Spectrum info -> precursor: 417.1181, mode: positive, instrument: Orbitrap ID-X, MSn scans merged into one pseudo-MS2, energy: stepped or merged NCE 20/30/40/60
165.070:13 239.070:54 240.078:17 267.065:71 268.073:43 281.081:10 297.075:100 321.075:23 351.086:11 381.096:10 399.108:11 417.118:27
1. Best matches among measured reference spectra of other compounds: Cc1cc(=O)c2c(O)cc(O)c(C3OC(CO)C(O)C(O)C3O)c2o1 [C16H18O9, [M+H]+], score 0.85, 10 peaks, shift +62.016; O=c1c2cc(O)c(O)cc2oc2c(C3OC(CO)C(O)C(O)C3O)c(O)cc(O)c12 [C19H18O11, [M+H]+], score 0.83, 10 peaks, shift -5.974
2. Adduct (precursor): [M+H]+
3. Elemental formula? C21H20O9
4. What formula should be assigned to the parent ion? C21H21O9+
5. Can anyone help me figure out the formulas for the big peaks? 297.075 C17H13O5+, 267.065 C16H11O4+, 239.070 C15H11O3+
6. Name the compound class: Phenylpropanoids and polyketides > Isoflavonoids > Isoflavonoid C-glycosides
7. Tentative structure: O=c1c(-c2ccc(O)cc2)coc2c(C3OC(CO)C(O)C(O)C3O)c(O)ccc12
8. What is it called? Puerarin
9. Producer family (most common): Fabaceae
